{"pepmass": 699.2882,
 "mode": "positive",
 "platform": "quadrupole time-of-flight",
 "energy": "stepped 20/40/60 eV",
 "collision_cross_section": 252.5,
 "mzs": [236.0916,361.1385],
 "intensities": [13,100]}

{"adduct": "[2M+Na]+", "formula": "C17H18N6O2"}
